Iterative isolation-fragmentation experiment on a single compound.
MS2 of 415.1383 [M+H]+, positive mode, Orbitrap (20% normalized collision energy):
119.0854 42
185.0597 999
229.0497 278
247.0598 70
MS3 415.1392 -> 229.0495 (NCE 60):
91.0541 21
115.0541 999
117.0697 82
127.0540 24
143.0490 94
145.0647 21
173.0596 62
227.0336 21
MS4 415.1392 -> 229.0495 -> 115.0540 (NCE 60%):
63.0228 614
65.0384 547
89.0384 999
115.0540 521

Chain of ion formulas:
C22H23O8+ -(C9H14O4)-> C13H9O4+ -(C4H2O4)-> C9H7+
1. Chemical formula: C22H22O8
2. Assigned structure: COc1cc(C2c3cc4c(cc3C(O)C3COC(=O)C23)OCO4)cc(OC)c1OC
3. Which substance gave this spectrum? (-)-epipodophyllotoxin
4. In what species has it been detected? Sinopodophyllum hexandrum, Podophyllum peltatum and others
